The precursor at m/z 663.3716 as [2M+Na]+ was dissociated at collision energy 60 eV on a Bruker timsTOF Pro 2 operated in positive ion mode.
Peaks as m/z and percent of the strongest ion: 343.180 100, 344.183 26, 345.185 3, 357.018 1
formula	C18H25FN2O2
